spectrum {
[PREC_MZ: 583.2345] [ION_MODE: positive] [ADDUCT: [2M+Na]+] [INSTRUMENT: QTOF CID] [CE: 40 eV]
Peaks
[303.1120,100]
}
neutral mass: 280.1223
formula: C14H17FN2O3
precursor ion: C28H34F2N4NaO6+
fragments: 303.1120 C14H17FN2NaO3+
